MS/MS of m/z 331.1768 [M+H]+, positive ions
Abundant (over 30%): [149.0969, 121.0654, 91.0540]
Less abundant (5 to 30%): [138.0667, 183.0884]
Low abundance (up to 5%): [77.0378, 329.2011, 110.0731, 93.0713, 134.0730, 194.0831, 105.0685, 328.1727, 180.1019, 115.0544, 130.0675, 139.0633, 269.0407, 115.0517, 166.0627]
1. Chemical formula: C17H22N4O3
2. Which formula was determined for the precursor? C17H23N4O3+
3. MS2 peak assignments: 183.0884 C7H11N4O2+; 149.0969 C10H13O+; 138.0667 C6H8N3O+; 91.0540 C7H7+
4. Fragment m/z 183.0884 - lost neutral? C10H12O
5. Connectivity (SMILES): COc1ccccc1C(C)(C)NC(=O)C(=O)Nc1cc(C)n(C)n1
6. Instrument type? Bruker timsTOF Pro 2
7. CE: stepped 20/40/60 eV
8. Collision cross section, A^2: 256.7
